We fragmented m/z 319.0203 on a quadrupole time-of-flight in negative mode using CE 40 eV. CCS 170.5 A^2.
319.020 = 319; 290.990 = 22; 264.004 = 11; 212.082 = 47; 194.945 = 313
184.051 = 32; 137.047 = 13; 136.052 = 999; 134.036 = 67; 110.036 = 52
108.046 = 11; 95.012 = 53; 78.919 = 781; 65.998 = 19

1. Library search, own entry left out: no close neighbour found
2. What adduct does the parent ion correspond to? [M-H]-
3. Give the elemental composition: C13H13BrN4O
4. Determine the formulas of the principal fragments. 194.945 C8H4BrO-; 136.052 C6H6N3O-; 78.919 Br-
5. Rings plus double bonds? 9
6. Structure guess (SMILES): O=C(c1c[nH]nn1)N1CCCC1c1cccc(Br)c1
